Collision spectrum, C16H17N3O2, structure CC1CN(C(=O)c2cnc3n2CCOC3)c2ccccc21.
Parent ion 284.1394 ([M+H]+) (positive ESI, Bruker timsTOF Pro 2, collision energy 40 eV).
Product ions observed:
> 30 % | 284.1400,142.0662,132.0818
5–30 % | 268.1095,254.1294,171.0925,160.0767,151.0509,146.0974,132.0457,124.0641,121.0409,118.0662,117.0584,115.0555,95.0614
